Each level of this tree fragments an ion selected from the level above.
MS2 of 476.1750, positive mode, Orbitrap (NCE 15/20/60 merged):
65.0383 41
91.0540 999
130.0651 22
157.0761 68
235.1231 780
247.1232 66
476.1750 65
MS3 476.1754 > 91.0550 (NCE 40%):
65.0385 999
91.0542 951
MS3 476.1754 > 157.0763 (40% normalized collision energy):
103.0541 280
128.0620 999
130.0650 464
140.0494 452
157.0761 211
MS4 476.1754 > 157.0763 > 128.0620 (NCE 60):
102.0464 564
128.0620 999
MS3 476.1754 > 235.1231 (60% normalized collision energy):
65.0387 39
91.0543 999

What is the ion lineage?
C25H26N5O3S+ -(C18H19N5O3S)-> C7H7+
C25H26N5O3S+ -(C15H17N3O3S)-> C10H9N2+ -(HN2)-> C10H8+
C25H26N5O3S+ -(C9H11N3O3S)-> C16H15N2+
1. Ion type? [M+H]+
2. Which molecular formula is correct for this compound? C25H25N5O3S
3. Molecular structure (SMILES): NS(=O)(=O)c1cccc(CNC(=O)NCc2cn(Cc3ccccc3)nc2-c2ccccc2)c1
